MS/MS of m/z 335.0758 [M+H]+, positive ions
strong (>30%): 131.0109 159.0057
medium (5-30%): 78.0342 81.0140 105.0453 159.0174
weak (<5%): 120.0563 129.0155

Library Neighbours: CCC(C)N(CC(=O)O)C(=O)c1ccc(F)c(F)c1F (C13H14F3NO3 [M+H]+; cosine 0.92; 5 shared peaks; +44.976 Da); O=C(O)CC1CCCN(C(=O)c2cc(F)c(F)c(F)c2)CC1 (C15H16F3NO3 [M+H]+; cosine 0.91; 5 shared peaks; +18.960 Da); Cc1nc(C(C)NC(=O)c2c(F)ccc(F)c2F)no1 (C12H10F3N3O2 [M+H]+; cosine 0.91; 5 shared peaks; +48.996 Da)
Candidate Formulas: C11H21Cl2FN2O2S (+0.1 ppm), C15H9F3N4O2 (+2.3 ppm), C12H22Cl2FO3P (+5.3 ppm), C10H24ClN2O2PS2 (-6.0 ppm), C8H6F4N10O (+6.9 ppm); 104 CHNOPSFCl formulas within 10 ppm
Formula: C15H9F3N4O2
Groups: amide, benzene ring, pyridine, aryl fluoride
Smiles: O=C(NCc1nc(-c2ccccn2)no1)c1cc(F)c(F)c(F)c1
Instrument: Bruker timsTOF Pro 2
Collision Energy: 60 eV
Ccs: 178.8
